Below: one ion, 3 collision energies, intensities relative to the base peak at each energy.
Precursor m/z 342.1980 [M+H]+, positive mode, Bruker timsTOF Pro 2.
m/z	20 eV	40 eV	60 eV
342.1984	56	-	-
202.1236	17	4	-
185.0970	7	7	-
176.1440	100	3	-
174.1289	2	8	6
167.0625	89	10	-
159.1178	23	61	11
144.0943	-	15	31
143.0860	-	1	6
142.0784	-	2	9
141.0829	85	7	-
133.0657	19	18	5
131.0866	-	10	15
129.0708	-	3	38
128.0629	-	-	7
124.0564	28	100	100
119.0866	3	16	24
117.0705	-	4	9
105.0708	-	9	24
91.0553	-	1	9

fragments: 202.1236 C13H16NO+; 167.0625 C8H8FN2O+; 141.0829 C7H10FN2+; 124.0564 C7H7FN+
formula: C20H24FN3O
smiles: Cc1cccc(C)c1C1CCCN1C(=O)NC(C)c1ncccc1F
name: 2-(2,6-dimethylphenyl)-N-[(1S)-1-(3-fluoropyridin-2-yl)ethyl]pyrrolidine-1-carboxamide
